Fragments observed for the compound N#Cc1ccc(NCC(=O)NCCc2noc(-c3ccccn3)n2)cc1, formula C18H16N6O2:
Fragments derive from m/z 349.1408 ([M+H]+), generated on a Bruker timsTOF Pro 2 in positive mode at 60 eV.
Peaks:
large:
78.0339 [C5H4N+] / 131.0608 [C8H7N2+]
medium:
104.0493 [C7H6N+] / 102.0340 [C7H4N+] / 105.0450 / 106.0287 / 173.0833 [C9H9N4+] / 77.0389 [C6H5+] / 162.0663 [C8H8N3O+]
small:
174.0672 [C9H8N3O+] / 85.0628
